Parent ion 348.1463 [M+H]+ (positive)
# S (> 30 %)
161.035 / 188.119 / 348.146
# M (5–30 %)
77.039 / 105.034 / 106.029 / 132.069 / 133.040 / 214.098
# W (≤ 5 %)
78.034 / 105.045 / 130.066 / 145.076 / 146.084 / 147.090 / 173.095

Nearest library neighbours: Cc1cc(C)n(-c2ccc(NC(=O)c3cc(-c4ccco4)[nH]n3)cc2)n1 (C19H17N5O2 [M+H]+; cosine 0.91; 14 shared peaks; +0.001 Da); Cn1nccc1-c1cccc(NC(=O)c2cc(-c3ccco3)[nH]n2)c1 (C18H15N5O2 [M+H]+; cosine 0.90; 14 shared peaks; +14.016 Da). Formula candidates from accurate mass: C12H23F2NO8 (-0.4 ppm), C13H23Cl2N7 (-0.5 ppm), C13H22ClF4N3O (+0.8 ppm), C19H17N5O2 (+2.3 ppm), C10H20F3N5O5 (-7.6 ppm); 63 CHNOPSFCl formulas within 10 ppm. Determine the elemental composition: C19H17N5O2. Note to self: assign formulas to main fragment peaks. 188.119 C11H14N3+, 161.035 C8H5N2O2+, 105.034 C7H5O+. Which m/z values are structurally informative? 77.039 = phenyl. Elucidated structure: Cc1cc(C)n(-c2cccc(NC(=O)c3cc(-c4ccco4)[nH]n3)c2)n1. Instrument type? Bruker timsTOF Pro 2. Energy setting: stepped 20/40/60 eV. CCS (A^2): 192.4.
